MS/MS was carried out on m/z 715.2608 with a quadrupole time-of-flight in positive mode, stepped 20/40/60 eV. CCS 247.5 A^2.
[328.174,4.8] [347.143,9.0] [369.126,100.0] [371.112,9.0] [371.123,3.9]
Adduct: [2M+Na]+
Neutral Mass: 346.1351
Formula: C18H22N2O3S
